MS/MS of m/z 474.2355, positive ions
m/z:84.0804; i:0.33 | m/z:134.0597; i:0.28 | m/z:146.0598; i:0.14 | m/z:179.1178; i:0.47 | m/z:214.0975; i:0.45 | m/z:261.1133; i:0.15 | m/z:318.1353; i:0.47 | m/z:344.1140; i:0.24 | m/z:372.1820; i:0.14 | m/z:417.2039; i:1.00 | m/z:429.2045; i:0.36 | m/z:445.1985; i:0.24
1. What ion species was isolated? [M]+
2. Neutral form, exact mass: 474.2379
3. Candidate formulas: C23H36F2N2O4S (-0.7 ppm), C18H34N8O5S (-2.6 ppm), C20H37F3N2O5S (-3.1 ppm), C20H36FN6O2PS (+3.9 ppm), C26H30N6O3 (-4.0 ppm); 92 CHNOPSFCl formulas within 5 ppm
4. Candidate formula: C26H30N6O3
5. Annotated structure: CCOc1cc(N2CCC(O)CC2)ccc1Nc1ncc2c(n1)N(C)c1ccccc1C(=O)N2C
6. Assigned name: XMD8-92
7. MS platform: Orbitrap ID-X
8. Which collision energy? 60% (normalized)
